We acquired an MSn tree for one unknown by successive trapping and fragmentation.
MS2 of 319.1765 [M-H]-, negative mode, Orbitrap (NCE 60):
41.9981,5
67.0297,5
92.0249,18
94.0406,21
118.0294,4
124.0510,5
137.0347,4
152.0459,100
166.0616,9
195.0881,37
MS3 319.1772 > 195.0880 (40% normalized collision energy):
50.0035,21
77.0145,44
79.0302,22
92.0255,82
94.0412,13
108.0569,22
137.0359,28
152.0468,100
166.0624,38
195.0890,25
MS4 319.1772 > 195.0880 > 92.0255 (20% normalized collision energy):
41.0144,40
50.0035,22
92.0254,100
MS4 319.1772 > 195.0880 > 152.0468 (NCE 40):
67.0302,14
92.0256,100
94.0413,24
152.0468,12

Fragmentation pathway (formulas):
C16H23N4O3- -(C8H12O)-> C8H11N4O2- -(C4H9NO2)-> C4H2N3-
C16H23N4O3- -(C8H12O)-> C8H11N4O2- -(C2H5N)-> C6H6N3O2-
Assigned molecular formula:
C16H24N4O3
Proposed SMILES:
COC(=O)c1nccc(NCCNC(=O)CC2CCCCC2)n1
